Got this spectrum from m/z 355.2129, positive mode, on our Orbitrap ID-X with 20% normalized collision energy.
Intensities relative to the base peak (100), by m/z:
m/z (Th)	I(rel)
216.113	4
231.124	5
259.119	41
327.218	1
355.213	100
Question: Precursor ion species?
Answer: [M+H]+
Question: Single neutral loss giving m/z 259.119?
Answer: C7H12
Question: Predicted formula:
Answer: C20H26N4O2
Question: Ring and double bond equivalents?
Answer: 10
Question: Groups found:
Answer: amide, pyrrolidine, pyrimidine
Question: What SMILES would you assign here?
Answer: O=C(C1CCCC2CC21)N1CCC2(C1)CN(c1ncc3c(n1)COC3)C2
